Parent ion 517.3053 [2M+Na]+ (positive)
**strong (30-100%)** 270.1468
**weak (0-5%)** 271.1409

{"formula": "C15H21NO2", "fragments": "270.1468 C15H21NNaO2+", "instrument": "Bruker timsTOF Pro 2", "collision_energy": "60 eV", "ccs": "239.4"}
